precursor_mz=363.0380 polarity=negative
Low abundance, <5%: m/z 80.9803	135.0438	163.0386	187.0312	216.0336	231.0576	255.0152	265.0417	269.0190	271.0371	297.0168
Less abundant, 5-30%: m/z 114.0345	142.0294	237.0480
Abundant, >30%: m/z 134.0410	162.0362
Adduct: [M-H]-
State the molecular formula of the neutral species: C17H14ClFN2O2S
Identify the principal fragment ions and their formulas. 269.0190 C14H6FN2OS-, 231.0576 C12H8FN2O2-, 162.0362 C9H5FNO-, 142.0294 C9H4NO-, 134.0410 C8H5FN-, 114.0345 C8H4N-
Proposed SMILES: CCN(Cc1ccc(Cl)s1)C(=O)c1cc(=O)[nH]c2cc(F)ccc12
Which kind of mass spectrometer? Bruker timsTOF Pro 2
Collision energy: 60 eV
CCS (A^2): 183.4
